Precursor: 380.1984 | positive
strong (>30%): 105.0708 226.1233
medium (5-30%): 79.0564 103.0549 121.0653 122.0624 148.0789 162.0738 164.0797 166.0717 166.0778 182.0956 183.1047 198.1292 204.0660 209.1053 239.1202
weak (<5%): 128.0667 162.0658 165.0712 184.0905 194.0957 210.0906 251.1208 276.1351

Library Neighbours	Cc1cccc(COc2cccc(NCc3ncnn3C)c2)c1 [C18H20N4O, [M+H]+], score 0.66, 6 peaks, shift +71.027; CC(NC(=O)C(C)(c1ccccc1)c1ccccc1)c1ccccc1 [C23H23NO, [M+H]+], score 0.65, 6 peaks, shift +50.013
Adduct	[M+H]+
Neutral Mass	379.1896
Formula	C22H25N3O3
Fragments	226.1233 C15H16NO+, 183.1047 C13H13N+, 166.0778 C13H10+, 122.0624 C7H8NO+, 121.0653 C8H9O+, 105.0708 C8H9+, 103.0549 C8H7+, 79.0564 C6H7+
Rdbe	12
Name	N-{[5-(oxan-4-yl)-1,2,4-oxadiazol-3-yl]methyl}-2-(1-phenylethoxy)aniline
Smiles	c1cccc(C(C)Oc2ccccc2NCc2noc(C3CCOCC3)n2)c1
Instrument	Bruker timsTOF Pro 2
Collision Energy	20/40/60 eV combined
Ccs	275.0
